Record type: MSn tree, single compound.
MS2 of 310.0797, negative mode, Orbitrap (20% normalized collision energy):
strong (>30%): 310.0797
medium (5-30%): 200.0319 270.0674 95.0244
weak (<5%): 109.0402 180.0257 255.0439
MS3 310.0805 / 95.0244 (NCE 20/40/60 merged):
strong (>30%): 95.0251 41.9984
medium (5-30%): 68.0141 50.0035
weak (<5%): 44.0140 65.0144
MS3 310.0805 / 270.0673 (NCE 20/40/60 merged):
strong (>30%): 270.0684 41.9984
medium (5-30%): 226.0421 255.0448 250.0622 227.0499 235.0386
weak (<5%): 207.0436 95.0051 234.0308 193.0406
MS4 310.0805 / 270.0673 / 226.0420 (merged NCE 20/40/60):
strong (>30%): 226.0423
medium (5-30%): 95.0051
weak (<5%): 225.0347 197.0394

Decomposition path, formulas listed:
C14H11F3N3O2-, minus C10H8F3NO gives C4H3N2O-
C14H11F3N3O2-, minus F2H2 gives C14H9FN3O2-
Question: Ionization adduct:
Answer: [M-H]-
Question: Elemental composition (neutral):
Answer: C14H12F3N3O2
Question: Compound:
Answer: 2-METHOXY-N-{[2-(TRIFLUOROMETHYL)PHENYL]METHYL}PYRIMIDINE-5-CARBOXAMIDE
Question: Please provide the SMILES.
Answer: O=C(NCc1ccccc1C(F)(F)F)c1cnc(OC)nc1
